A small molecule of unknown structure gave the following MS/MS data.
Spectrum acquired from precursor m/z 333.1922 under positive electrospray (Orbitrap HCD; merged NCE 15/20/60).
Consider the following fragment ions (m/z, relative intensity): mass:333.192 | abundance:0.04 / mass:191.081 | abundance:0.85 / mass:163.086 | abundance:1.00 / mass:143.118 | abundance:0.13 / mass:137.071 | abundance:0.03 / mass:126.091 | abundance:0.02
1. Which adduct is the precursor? [M+H]+
2. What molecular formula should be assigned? C17H24N4O3
3. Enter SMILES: CC(C(=O)NCCCN1CCCC1=O)n1nc2c(cc1=O)CCC2
